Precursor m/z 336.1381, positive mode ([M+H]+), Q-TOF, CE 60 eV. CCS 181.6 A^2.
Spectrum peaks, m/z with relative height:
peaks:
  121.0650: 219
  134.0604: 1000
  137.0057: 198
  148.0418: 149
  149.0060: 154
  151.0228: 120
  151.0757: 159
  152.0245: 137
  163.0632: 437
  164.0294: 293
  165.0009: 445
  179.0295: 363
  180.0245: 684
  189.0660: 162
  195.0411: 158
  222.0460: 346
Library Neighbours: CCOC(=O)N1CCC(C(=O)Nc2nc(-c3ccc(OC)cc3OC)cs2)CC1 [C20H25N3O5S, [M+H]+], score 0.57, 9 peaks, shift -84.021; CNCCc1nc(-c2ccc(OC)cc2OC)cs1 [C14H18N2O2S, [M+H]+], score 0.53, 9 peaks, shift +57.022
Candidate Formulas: C10H20F3N3O6 (+1.2 ppm), C16H21N3O3S (+1.4 ppm), C14H23FNO5P (+3.1 ppm), C16H21F4NS (-6.7 ppm), C8H20ClF2N7O3 (+7.2 ppm); 57 CHNOPSFCl formulas within 10 ppm
Formula: C16H21N3O3S
Smiles: COc1ccc(-c2csc(NC(=O)NC(C)(C)C)n2)c(OC)c1
